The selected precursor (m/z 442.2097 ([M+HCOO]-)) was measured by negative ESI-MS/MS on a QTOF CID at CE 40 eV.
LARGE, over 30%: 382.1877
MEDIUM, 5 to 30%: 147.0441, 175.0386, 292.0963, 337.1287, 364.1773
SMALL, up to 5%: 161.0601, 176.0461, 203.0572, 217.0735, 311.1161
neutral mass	397.2114
precursor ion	C22H28N5O5-
fragments	382.1877 C20H24N5O3-, 337.1287 C18H17N4O3-, 147.0441 C9H7O2-
formula	C21H27N5O3
rdbe	11
groups	amide; methoxy; tertiary amine; benzene ring; pyridine; pyrazole
smiles	COc1c(C(=O)N(CCN(C)C)Cc2cccc(OC)c2)cnc2c1cnn2C
